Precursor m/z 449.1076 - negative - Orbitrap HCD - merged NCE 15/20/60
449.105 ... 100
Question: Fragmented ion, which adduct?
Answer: [M+Cl]-
Question: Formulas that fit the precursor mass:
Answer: C11H27N8O3PS2 (-0.8 ppm), C17H20F6N2O3 (+0.9 ppm), C18H25ClFN4O2P (-1.4 ppm), C21H23F4O2P (+2.5 ppm); 92 CHNOPSFCl formulas within 5 ppm
Question: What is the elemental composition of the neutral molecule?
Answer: C17H20F6N2O3
